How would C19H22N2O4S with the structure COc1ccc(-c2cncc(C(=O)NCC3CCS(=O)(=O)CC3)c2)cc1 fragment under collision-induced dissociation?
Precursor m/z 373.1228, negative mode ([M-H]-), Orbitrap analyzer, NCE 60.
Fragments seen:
strong: 61.988 63.962 [O2S-] 212.032
medium: 64.970 [HO2S-]
